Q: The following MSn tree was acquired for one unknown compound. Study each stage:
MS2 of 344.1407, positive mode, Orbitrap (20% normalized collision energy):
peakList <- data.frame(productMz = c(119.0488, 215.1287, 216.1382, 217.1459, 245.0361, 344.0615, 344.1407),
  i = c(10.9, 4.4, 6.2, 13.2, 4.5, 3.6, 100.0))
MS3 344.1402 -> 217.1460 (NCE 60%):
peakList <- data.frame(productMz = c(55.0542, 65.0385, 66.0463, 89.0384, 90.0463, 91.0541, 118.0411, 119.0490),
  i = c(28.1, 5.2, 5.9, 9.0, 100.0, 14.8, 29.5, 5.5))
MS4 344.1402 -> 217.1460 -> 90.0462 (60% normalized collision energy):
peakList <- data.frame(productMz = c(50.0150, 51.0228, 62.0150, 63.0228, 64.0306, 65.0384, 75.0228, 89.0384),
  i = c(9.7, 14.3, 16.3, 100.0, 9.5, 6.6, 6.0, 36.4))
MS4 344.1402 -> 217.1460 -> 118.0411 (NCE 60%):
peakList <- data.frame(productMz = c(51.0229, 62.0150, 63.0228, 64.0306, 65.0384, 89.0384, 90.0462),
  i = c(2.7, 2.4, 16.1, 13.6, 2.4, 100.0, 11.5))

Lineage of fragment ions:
C20H23ClNO2+ -(C6H4ClO)-> C14H19NO+ -(C7H13NO)-> C7H6+
C20H23ClNO2+ -(C6H4ClO)-> C14H19NO+ -(C6H13N)-> C8H6O+
ADDUCT: [M+H]+
FORMULA: C20H22ClNO2
SMILES: CC1CCCCN1C(=O)c1cccc(COc2ccccc2Cl)c1
